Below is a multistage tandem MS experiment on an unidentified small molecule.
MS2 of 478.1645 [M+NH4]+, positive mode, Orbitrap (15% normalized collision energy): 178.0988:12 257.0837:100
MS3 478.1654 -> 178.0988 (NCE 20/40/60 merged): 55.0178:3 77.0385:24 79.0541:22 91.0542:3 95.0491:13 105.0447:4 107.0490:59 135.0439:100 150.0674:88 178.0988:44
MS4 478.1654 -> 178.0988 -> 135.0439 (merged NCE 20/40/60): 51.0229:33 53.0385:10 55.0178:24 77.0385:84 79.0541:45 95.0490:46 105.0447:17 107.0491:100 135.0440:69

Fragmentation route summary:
C22H28N3O7S+ -(C11H14N3O5S)-> C11H14O2+ -(C3H7)-> C8H7O2+
formula	C22H24N2O7S
class	Organoheterocyclic compounds > Isoindoles and derivatives > Isoindolines
smiles	CCOc1cc(C(CS(C)(=O)=O)N2C(=O)c3cccc(NC(C)=O)c3C2=O)ccc1OC
name	Apremilast
